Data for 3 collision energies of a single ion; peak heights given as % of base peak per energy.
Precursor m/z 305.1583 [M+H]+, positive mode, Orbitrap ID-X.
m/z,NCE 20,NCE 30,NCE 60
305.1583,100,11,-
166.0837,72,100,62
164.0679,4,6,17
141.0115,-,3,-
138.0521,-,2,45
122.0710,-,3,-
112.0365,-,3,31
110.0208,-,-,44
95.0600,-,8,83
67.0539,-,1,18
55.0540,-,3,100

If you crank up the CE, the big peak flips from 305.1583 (C13H20F3N4O+) to 55.0540 (C4H7+).
Fragment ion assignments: 166.0837 C7H11F3N+; 164.0679 C7H9F3N+; 138.0521 C5H7F3N+; 112.0365 C3H5F3N+; 110.0208 C3H3F3N+; 95.0600 C5H7N2+; 67.0539 C5H7+; 55.0540 C4H7+. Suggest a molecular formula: C13H19F3N4O. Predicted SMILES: CC(C(=O)NC1CCN(CC(F)(F)F)CC1)n1cccn1.
